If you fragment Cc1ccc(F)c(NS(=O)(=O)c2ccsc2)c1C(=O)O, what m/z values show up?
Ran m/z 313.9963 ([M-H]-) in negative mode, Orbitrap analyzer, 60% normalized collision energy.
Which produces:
Mid (5–30 %): m/z 80.980; 81.988; 82.996; 96.999; 98.991; 146.958; 172.056; 174.072; 185.030; 186.038
High (> 30 %): m/z 103.042; 123.048; 124.056
